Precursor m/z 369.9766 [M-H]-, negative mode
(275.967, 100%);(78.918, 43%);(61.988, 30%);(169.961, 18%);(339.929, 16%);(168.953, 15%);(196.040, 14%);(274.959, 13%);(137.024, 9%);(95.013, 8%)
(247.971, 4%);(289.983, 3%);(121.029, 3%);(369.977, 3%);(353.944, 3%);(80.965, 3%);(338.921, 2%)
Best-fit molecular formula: C14H14BrNO4S. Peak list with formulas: 339.929 C12H7BrNO4S-, 169.961 C6H5BrN-, 78.918 Br-. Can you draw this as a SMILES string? COc1ccc(OC)c(S(=O)(=O)Nc2ccc(Br)cc2)c1. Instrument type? Orbitrap ID-X. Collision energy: NCE 45%.
